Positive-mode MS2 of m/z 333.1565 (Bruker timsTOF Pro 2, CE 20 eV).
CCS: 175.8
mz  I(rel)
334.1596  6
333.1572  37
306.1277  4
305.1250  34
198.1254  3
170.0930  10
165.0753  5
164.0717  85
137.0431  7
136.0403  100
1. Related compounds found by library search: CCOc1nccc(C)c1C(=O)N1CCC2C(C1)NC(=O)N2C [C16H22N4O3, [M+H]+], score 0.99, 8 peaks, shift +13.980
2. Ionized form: [M+H]+
3. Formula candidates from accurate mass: C16H20N4O4 (+2.3 ppm), C11H21ClN8O2 (+4.9 ppm), C18H27Cl2F (+5.5 ppm), C17H21FN4S (+6.4 ppm), C14H19F3N4O2 (+9.7 ppm); 48 CHNOPSFCl formulas within 10 ppm
4. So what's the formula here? C16H20N4O4
5. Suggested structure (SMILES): CCOc1nccc(C)c1C(=O)N1CCCC2(C1)NC(=O)NC2=O
